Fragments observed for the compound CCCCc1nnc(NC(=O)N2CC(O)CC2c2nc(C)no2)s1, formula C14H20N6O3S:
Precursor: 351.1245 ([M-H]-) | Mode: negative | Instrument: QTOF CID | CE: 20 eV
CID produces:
major [>30%]: [127.0517 267.0927 351.1252]
moderate [5-30%]: [99.0568 109.0416 153.0303 156.0601 168.0779]
minor [<5%]: [150.0676 249.0814]
CCS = 192.1
